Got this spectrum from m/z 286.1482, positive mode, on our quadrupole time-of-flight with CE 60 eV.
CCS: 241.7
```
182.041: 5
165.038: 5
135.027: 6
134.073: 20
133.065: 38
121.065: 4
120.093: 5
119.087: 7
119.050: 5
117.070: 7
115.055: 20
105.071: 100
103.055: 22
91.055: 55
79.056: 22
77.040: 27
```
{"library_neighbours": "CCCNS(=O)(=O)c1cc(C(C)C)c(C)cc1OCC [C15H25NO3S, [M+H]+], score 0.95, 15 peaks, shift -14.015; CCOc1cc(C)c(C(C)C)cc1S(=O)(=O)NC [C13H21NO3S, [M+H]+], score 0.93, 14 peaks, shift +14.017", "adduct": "[M+H]+", "formula": "C14H23NO3S", "precursor_ion": "C14H24NO3S+", "diagnostic_ions": "91.055 = benzyl/tropylium; 77.040 = phenyl", "name": "2-ethoxy-N-ethyl-4-methyl-5-(propan-2-yl)benzene-1-sulfonamide", "smiles": "C(C)(C)c1cc(S(=O)(=O)NCC)c(OCC)cc1C"}
